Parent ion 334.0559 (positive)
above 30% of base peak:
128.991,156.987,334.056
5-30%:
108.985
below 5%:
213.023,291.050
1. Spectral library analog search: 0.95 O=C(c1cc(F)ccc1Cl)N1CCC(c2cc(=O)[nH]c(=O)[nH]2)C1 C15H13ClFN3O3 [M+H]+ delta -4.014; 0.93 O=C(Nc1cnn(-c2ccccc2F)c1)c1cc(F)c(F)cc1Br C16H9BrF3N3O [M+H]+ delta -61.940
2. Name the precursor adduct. [M+H]+
3. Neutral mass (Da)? 333.0480
4. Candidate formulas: C11H8ClN9O2 (-1.0 ppm), C16H10ClF2N3O (+1.7 ppm), C10H14F3NO6S (-2.3 ppm), C11H13ClFN5O2S (+7.1 ppm), C11H7N7O6 (+8.5 ppm); 86 CHNOPSFCl formulas within 10 ppm
5. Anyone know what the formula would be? C16H10ClF2N3O
6. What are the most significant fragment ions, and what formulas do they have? 156.987 C7H3ClFO+, 128.991 C6H3ClF+, 108.985 C6H2Cl+
7. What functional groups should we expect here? amide; benzene ring; pyrazole; aryl fluoride; aryl chloride
8. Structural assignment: O=C(Nc1cnn(-c2ccccc2F)c1)c1cc(Cl)ccc1F
9. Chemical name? 5-chloro-2-fluoro-N-[1-(2-fluorophenyl)-1H-pyrazol-4-yl]benzamide
10. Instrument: Bruker timsTOF Pro 2
11. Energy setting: stepped 20/40/60 eV
12. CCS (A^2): 176.8
